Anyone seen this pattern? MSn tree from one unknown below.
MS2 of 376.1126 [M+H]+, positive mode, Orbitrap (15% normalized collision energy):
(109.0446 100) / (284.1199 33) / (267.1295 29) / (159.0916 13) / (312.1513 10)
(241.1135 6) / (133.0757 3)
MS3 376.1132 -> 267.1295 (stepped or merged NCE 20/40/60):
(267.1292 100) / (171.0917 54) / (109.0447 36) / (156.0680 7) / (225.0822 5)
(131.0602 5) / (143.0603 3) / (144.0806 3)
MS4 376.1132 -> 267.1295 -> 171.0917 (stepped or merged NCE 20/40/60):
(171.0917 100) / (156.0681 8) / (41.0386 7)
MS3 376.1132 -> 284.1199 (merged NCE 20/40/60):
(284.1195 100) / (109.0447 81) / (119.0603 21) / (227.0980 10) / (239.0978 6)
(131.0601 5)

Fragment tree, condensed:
C18H19FN3O3S+ -(C2H4O2S)-> C16H15FN3O+
Q: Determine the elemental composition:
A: C18H18FN3O3S
Q: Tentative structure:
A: O=C(CN1c2ccccc2N(C2CC2)S1(=O)=O)NCc1ccc(F)cc1
